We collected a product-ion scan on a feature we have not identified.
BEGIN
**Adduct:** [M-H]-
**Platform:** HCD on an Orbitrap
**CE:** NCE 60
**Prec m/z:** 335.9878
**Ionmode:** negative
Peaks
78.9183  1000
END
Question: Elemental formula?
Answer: C14H12BrNO4
Question: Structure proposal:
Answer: O=C(CCc1ccco1)Nc1cc(Br)cc(C(=O)O)c1
